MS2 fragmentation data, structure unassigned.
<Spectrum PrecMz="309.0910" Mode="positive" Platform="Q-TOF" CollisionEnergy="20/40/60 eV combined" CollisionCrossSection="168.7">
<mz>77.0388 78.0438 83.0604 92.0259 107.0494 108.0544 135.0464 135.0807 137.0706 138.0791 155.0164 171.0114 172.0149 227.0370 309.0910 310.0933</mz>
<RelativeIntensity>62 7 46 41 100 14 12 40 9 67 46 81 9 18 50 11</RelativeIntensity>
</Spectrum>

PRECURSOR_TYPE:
[M+H]+
Anyone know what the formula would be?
C14H16N2O4S
Report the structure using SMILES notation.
CC(c1nc(C2CC2)no1)S(=O)(=O)c1cccc(OC)c1
What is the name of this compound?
3-cyclopropyl-5-[1-(3-methoxybenzenesulfonyl)ethyl]-1,2,4-oxadiazole
